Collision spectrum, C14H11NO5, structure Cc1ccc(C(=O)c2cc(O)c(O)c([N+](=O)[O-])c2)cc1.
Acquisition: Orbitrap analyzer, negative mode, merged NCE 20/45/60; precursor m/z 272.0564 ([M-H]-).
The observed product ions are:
mass         INTENSITY    label
======================================
115.0549     2
141.0705     3
169.0653     6            C12H9O-
181.0653     12           C13H9O-
182.0605     8
197.0602     2            C13H9O2-
214.0629     3            C13H10O3-
225.0552     11           C14H9O3-
241.0500     2            C14H9O4-
242.0579     8            C14H10O4-
255.0532     4            C14H9NO4-
272.0557     100          C14H10NO5-
